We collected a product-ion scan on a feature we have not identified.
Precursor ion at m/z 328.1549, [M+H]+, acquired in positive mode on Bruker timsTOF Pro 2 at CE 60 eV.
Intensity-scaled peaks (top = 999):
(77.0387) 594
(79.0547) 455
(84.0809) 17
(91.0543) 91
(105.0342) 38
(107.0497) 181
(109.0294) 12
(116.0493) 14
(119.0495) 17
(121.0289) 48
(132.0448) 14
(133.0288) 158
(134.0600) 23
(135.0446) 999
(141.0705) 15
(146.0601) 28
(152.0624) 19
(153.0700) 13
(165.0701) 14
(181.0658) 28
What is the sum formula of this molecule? C19H21NO4. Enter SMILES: c1ccc2c(c1)OCC(CN(CC)Cc1ccccc1C(=O)O)O2. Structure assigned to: 2-({[(2,3-dihydro-1,4-benzodioxin-2-yl)methyl](ethyl)amino}methyl)benzoic acid.
